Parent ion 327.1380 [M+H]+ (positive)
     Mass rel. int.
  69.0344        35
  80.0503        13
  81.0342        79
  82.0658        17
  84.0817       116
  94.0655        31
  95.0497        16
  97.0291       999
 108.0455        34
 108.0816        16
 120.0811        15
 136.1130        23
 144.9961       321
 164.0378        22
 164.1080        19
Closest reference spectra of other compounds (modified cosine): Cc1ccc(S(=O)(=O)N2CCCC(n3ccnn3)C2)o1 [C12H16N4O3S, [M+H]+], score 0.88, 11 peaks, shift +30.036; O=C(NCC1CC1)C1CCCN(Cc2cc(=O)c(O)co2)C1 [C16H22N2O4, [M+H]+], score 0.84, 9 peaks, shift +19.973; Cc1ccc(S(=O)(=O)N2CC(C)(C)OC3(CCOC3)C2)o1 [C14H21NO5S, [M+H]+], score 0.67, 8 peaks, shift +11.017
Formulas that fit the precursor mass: C14H20FN4O2P (-0.2 ppm), C15H19F5O2 (+0.6 ppm), C15H22N2O4S (+2.1 ppm), C9H23N6O3PS (+5.3 ppm); 53 CHNOPSFCl formulas within 10 ppm
Which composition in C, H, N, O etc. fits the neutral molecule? C15H22N2O4S
Fragmentation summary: 144.9961 C5H5O3S+, 108.0455 C6H6NO+, 94.0655 C6H8N+, 84.0817 C5H10N+, 81.0342 C5H5O+, 69.0344 C4H5O+
Substructures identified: amide; sulfonamide; piperidine; pyrrolidine; furan
What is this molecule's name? 1-[(5-methylfuran-2-yl)sulfonyl]-2-(pyrrolidine-1-carbonyl)piperidine
Which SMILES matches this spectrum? Cc1ccc(S(=O)(=O)N2CCCCC2C(=O)N2CCCC2)o1
Instrument: Bruker timsTOF Pro 2
Collision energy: 60 eV
CCS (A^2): 168.7
